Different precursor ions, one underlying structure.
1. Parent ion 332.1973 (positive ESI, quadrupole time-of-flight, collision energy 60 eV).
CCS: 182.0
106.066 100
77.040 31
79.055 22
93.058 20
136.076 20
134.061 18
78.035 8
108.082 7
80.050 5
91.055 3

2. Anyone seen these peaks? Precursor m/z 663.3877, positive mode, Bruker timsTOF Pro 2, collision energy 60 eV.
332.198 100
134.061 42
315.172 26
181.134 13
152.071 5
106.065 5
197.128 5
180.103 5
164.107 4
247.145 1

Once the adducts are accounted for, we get 331.1900 from 332.1973 as [M+H]+, 331.1902 from 663.3877 as [2M+H]+.
Question: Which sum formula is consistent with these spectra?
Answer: C18H25N3O3
Question: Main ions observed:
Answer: from the [2M+H]+ precursor, 332.198 C18H26N3O3+, 315.172 C18H23N2O3+, 181.134 C10H17N2O+, 152.071 C8H10NO2+, 134.061 C8H8NO+
Question: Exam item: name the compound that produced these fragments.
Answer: (2R,3S)-2-[1-(5-ethylpyridine-3-carbonyl)piperidin-4-yl]oxolane-3-carboxamide
Question: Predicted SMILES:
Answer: CCc1cncc(C(=O)N2CCC(C3OCCC3C(N)=O)CC2)c1
